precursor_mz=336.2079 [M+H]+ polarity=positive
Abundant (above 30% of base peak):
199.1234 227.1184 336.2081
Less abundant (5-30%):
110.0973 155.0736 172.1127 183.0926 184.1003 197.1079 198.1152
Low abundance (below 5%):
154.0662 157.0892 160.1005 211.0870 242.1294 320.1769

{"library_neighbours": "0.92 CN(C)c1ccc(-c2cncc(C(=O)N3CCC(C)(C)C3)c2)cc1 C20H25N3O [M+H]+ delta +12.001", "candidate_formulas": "C21H25N3O (+2.6 ppm), C20H30ClNO (-2.9 ppm), C16H25F4N3 (+6.5 ppm), C10H25N9O4 (-6.9 ppm); 19 CHNOPSFCl formulas within 10 ppm", "formula": "C21H25N3O", "rdbe": "11", "smiles": "CN(C)c1ccc(-c2cncc(C(=O)N3CCCC4(CC4)C3)c2)cc1", "instrument": "Bruker timsTOF Pro 2", "collision_energy": "40 eV", "ccs": "193.6"}
